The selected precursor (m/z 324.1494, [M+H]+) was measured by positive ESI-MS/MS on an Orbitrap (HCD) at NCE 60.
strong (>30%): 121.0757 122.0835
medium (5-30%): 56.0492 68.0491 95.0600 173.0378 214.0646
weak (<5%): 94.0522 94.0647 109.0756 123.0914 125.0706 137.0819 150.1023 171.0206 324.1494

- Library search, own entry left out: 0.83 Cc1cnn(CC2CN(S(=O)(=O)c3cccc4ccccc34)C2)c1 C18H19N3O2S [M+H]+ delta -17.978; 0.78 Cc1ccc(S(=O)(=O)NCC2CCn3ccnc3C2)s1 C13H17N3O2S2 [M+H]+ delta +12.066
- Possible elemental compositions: C14H18F5N3 (+0.1 ppm), C14H21N5O2S (+1.6 ppm), C13H26ClN3O2S (-4.0 ppm); 18 CHNOPSFCl formulas within 5 ppm
- Which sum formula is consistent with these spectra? C14H21N5O2S
- Hydrogen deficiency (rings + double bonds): 7
- Does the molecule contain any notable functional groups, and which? sulfonamide, pyrazole
- Please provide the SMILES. Cc1c(S(=O)(=O)N2CC(Cn3cc(C)cn3)C2)c(C)nn1C
